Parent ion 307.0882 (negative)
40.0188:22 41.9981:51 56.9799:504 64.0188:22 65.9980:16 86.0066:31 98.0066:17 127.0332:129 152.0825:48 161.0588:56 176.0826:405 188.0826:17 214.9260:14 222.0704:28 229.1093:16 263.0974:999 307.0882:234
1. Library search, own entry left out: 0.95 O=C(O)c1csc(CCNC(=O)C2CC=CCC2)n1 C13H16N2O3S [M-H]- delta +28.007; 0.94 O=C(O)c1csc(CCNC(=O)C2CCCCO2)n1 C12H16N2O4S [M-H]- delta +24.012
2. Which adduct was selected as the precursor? [M-H]-
3. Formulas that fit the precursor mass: C21H12N2O (+1.7 ppm), C13H22ClO4P (+3.4 ppm), C7H15F3N4O6 (+3.6 ppm), C13H16N4O3S (+3.8 ppm), C11H13FN8S (-4.3 ppm); 28 CHNOPSFCl formulas within 5 ppm
4. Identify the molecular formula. C13H16N4O3S
5. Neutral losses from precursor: CO2 (carbon dioxide) to 263.0974
6. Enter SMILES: Cc1nn(C)c(C)c1C(=O)NCCc1nc(C(=O)O)cs1
7. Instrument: Orbitrap ID-X
8. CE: stepped or merged NCE 15/20/60
